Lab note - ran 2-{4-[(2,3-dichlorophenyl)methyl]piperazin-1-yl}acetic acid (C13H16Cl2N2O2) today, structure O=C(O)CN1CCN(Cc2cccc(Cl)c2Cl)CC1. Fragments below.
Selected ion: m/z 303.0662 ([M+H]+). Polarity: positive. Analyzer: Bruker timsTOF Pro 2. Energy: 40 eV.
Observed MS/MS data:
mz:158.977 ab:100, mz:84.068 ab:19, mz:99.092 ab:11, mz:123.001 ab:4, mz:102.055 ab:4, mz:83.061 ab:4, mz:97.076 ab:3, mz:143.082 ab:2, mz:70.066 ab:2
CCS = 164.8
